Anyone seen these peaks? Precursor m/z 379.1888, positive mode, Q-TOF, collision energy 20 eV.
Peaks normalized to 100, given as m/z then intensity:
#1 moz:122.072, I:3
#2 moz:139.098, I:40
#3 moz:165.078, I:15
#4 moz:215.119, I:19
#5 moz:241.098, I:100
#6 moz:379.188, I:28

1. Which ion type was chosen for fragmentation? [M+H]+
2. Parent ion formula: C20H23N6O2+
3. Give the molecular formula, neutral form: C20H22N6O2
4. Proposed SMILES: Cc1cccc(Oc2ccc(NC(=O)N3CCC(c4nnc[nH]4)C3)cn2)c1C
